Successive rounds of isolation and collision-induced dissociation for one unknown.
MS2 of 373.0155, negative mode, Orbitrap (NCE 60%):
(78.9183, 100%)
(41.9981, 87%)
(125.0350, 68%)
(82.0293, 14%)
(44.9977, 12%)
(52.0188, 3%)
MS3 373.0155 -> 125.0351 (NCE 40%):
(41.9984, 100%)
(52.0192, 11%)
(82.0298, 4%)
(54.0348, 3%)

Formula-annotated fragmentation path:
C12H14BrN4O5- -(C7H9BrN2O3)-> C5H5N2O2-
Adduct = [M+HCOO]-
Formula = C11H13BrN4O3
Smiles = Cn1cc(Br)cc(NC(=O)NC2(C(N)=O)CC2)c1=O
Name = 1-{[(5-bromo-1-methyl-2-oxo-1,2-dihydropyridin-3-yl)carbamoyl]amino}cyclopropane-1-carboxamide
